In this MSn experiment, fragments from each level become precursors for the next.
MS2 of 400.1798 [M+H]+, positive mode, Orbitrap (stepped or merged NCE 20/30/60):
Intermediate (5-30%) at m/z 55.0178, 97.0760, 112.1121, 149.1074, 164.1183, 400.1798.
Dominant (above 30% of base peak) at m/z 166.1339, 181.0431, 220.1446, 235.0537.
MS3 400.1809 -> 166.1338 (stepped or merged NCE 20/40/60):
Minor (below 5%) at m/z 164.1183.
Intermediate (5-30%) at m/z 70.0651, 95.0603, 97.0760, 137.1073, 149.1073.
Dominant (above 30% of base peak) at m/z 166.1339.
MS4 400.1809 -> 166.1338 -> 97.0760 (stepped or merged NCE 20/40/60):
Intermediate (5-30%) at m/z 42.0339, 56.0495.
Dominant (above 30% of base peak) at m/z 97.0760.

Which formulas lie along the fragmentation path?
C20H26N5O2S+ -(C11H10N2O2S)-> C9H16N3+ -(C4H7N)-> C5H9N2+
Q: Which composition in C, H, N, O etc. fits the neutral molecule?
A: C20H25N5O2S
Q: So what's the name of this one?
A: 5,6-dimethyl-3-{3-[3-(3-methyl-1H-pyrazol-5-yl)piperidin-1-yl]-3-oxopropyl}-3H,4H-thieno[2,3-d]pyrimidin-4-one
Q: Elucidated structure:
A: Cc1cc(C2CCCN(C(=O)CCn3cnc4sc(C)c(C)c4c3=O)C2)n[nH]1
